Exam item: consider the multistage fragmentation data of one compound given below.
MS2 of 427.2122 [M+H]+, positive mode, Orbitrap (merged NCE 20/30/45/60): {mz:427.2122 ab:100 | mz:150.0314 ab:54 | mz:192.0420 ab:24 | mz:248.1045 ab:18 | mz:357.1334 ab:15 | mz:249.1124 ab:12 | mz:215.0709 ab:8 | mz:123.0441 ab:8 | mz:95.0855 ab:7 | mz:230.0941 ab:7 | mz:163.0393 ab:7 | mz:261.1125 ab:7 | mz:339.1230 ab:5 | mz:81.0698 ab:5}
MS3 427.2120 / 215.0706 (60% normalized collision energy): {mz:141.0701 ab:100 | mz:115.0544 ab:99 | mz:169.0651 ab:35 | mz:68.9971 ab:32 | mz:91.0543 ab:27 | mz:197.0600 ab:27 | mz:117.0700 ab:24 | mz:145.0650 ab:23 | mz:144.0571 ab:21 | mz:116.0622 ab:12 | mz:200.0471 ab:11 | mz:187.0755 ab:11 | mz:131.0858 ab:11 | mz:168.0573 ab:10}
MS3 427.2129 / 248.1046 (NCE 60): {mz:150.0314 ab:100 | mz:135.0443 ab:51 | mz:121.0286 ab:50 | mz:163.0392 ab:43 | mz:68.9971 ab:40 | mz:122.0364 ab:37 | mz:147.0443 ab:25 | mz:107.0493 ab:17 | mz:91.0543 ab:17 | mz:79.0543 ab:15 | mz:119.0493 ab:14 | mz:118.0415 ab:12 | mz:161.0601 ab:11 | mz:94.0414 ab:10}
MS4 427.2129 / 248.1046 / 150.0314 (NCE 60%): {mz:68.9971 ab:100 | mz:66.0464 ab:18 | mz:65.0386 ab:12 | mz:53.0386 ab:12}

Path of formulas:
C25H31O6+, minus C12H20O3 gives C13H11O3+
C25H31O6+, minus C11H15O2 gives C14H16O4+, minus C6H10O gives C8H6O3+
FORMULA	C25H30O6
CLASS	Phenylpropanoids and polyketides > Isocoumarins and derivatives
SMILES	CCCCCc1cc2cc(O)cc(Oc3c(O)cc(O)cc3CCCCC)c2c(=O)o1
